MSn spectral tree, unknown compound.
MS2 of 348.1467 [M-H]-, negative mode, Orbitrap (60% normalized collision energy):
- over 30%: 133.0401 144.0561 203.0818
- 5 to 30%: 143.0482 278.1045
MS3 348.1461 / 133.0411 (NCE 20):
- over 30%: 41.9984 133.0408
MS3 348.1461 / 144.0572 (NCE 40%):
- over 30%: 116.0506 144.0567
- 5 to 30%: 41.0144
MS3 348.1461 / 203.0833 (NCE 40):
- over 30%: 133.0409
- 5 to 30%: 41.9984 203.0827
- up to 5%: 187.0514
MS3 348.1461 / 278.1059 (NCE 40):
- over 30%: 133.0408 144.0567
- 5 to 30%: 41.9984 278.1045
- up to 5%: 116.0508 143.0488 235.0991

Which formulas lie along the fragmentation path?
C19H18N5O2-, minus C12H13N3O gives C7H5N2O-
C19H18N5O2-, minus C11H12N2O2 gives C8H6N3-
C19H18N5O2-, minus C8H7N3 gives C11H11N2O2-
C19H18N5O2-, minus C4H6O gives C15H12N5O-
{"formula": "C19H19N5O2", "smiles": "CC(C)C(=O)Nc1cccc(NC(=O)c2cccc(-c3ncn[nH]3)c2)c1"}
